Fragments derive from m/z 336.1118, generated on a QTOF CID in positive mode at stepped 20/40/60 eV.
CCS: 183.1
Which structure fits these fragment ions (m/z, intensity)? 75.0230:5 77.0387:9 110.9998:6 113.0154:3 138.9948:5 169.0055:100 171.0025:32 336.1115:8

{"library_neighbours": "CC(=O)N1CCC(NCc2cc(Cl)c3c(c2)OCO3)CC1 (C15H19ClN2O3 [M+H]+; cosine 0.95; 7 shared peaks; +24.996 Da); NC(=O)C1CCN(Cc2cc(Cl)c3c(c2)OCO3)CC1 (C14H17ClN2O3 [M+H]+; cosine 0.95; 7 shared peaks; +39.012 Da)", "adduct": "[M+H]+", "candidate_formulas": "C12H19F2N5S2 (-1.4 ppm), C16H18ClN3O3 (+2.5 ppm), C12H11F2N9O (-2.8 ppm), C9H23ClFN5OS2 (+8.6 ppm), C14H17ClF3N3O (+9.8 ppm); 74 CHNOPSFCl formulas within 10 ppm", "formula": "C16H18ClN3O3", "groups": "tertiary amine; benzene ring; piperidine; aryl chloride", "smiles": "Cc1noc(C2CCCN(Cc3cc(Cl)c4c(c3)OCO4)C2)n1"}
